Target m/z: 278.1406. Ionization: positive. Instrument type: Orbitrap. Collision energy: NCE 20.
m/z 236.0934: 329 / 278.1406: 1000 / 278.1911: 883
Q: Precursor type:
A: [M+H]+
Q: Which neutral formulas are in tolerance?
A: C13H24FNS2 (-0.3 ppm), C16H15N5 (+2.1 ppm), C12H20FNO5 (+2.8 ppm), C8H19N7O2S (+4.4 ppm), C15H20ClN3 (-4.5 ppm); 7 CHNOPSFCl formulas within 5 ppm
Q: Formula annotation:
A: C16H15N5
Q: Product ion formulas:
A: 236.0934 C13H10N5+
